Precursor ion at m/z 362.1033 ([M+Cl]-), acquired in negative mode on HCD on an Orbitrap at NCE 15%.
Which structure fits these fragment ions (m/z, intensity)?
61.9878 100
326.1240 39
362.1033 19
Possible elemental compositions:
C13H18FN5O4 (-1.2 ppm), C16H17N5O3 (+2.3 ppm), C14H22N3O4P (-2.7 ppm); 20 CHNOPSFCl formulas within 5 ppm
Predicted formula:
C16H17N5O3
Output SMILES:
O=C(Nc1ccc2c(c1)OCO2)N1CC(n2cc(C3CC3)nn2)C1
